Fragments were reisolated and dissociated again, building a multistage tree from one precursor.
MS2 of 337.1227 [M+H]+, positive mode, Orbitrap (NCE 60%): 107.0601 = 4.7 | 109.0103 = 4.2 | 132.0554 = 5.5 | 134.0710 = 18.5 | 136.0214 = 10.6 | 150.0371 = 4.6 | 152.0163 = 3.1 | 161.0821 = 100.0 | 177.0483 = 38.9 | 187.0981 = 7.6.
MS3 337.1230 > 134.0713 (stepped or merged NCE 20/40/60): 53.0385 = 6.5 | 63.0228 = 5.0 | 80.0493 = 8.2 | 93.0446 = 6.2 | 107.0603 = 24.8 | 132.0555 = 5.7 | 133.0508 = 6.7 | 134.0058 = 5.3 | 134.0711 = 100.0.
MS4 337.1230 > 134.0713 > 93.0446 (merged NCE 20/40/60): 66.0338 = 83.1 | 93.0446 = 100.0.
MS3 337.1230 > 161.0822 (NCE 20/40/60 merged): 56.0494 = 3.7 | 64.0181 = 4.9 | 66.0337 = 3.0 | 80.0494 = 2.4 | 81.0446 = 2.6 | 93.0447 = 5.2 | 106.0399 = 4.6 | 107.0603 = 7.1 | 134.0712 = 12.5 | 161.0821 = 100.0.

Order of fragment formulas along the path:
C17H17N6S+ -(C9H8N2S)-> C8H9N4+
formula: C17H16N6S
smiles: c1ccc2c(N3CCN(c4nccn5nccc45)CC3)nsc2c1
